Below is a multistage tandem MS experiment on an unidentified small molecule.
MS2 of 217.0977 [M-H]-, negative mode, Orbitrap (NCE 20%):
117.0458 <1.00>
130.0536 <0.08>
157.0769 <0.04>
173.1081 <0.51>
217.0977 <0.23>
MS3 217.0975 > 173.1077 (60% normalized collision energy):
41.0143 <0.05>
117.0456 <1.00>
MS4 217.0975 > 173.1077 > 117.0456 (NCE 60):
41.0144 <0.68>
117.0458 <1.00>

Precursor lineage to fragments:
C12H13N2O2- -(CO2)-> C11H13N2- -(C4H8)-> C7H5N2-
Identify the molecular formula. C12H14N2O2. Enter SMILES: CC(C)C(C(=O)O)n1cnc2ccccc21.
